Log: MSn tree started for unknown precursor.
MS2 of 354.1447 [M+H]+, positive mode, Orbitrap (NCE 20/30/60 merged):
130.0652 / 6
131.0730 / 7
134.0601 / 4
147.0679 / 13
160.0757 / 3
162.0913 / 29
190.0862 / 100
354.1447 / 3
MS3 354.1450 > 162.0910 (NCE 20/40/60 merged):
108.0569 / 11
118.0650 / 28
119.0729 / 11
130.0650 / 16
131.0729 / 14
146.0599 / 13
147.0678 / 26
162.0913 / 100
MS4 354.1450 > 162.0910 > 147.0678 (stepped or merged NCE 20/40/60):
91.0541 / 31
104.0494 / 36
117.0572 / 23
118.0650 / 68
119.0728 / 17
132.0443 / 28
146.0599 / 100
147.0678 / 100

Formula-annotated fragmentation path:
C19H20N3O4+ -(C9H8N2O3)-> C10H12NO+ -(CH3)-> C9H9NO+
Question: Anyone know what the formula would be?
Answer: C19H19N3O4
Question: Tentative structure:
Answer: c1(C(N)=O)cccc(C(=O)NC2CC(=O)N(c3cccc(OC)c3)C2)c1
